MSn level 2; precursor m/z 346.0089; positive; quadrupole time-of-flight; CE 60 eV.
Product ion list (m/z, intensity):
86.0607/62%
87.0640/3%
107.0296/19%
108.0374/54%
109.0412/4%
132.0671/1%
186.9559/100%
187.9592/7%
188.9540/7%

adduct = [M+H]+
neutral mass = 345.0012
formula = C13H13BrFNO4
fragments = 186.9559 C7H5BrF+; 108.0374 C7H5F+; 86.0607 C4H8NO+
groups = carboxylic acid, amide, benzene ring, morpholine, aryl fluoride, aryl bromide
smiles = O=C(O)C1COCCN1C(=O)Cc1ccc(F)c(Br)c1
